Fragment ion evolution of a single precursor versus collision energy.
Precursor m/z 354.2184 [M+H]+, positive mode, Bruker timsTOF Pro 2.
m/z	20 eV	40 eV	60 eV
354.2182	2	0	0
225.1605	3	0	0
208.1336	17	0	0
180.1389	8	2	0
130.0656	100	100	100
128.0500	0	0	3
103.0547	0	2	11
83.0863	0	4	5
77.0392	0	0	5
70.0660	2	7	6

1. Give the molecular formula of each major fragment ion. 208.1336 C12H18NO2+, 130.0656 C9H8N+
2. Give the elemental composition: C21H27N3O2
3. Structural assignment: O=C(NCc1cc2ccccc2[nH]1)C1CCCN1C(=O)C1CCCCC1
4. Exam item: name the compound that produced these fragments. 1-cyclohexanecarbonyl-N-[(1H-indol-2-yl)methyl]pyrrolidine-2-carboxamide
